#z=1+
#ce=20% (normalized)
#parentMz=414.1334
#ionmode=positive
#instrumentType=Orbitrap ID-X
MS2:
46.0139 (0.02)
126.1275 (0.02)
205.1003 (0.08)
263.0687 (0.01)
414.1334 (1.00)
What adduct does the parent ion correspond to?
[M+H]+
Q: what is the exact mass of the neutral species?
413.1265
Molecular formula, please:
C18H27N3O2S3
Label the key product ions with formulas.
205.1003 C8H17N2O2S+
SMILES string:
CC(C)c1csc(-c2ccc(S(=O)(=O)NCCN3CCCCC3C)s2)n1
Known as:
N-[2-(2-METHYLPIPERIDIN-1-YL)ETHYL]-5-[4-(PROPAN-2-YL)-1,3-THIAZOL-2-YL]THIOPHENE-2-SULFONAMIDE
